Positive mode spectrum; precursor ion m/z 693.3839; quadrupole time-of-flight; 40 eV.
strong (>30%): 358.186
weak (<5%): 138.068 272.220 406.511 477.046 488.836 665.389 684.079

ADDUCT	[2M+Na]+
FORMULA	C16H25N5O3
GROUPS	amide; methoxy; tertiary amine; morpholine; pyrrolidine
SMILES	COC1CC(c2nc(C3CC3)n[nH]2)N(CC(=O)N2CCOCC2)C1
NAME	2-[(2S,4R)-2-(3-cyclopropyl-1H-1,2,4-triazol-5-yl)-4-methoxypyrrolidin-1-yl]-1-(morpholin-4-yl)ethan-1-one
